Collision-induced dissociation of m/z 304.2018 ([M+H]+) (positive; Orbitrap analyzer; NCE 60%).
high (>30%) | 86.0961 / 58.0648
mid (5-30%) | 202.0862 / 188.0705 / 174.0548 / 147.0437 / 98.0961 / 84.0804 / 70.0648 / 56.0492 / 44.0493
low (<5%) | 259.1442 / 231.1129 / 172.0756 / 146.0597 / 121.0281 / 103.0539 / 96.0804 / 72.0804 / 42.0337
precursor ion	C17H26N3O2+
formula	C17H25N3O2
groups	secondary amine; tertiary amine; aniline nitrogen; benzene ring
smiles	CN(C)CCCNCCCNc1cc(=O)oc2ccccc12
